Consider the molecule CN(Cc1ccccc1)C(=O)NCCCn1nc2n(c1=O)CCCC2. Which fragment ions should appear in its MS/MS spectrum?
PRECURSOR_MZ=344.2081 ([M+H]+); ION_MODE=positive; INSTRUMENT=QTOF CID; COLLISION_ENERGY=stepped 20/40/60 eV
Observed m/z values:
# mz	intensity	annotation
223.1195	1000	C10H15N4O2+
91.0546	884	C7H7+
152.0825	760	C7H10N3O+
122.0970	588	C8H12N+
180.1138	462	C9H14N3O+
82.0650	91
344.2084	78	C18H26N5O2+
140.0823	32	C6H10N3O+
178.0979	29	C9H12N3O+
Ion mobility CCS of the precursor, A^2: 185.3
